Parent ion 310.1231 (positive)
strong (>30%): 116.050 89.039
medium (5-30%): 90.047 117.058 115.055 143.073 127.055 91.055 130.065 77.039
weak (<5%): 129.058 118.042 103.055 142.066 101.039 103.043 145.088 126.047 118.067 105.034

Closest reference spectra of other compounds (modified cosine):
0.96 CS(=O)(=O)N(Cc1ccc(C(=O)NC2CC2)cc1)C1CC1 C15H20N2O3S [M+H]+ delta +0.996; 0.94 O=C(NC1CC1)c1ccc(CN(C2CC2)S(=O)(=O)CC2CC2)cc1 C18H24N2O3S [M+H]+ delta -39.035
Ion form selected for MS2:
[M+H]+
Neutral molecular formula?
C14H19N3O3S
Identify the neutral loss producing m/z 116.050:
C6H14N2O3S
Notes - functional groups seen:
amide; sulfonamide; benzene ring
Proposed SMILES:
NS(=O)(=O)N(Cc1ccc(C(=O)NC2CC2)cc1)C1CC1
Instrument:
Bruker timsTOF Pro 2
Which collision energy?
60 eV
Collision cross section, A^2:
178.5
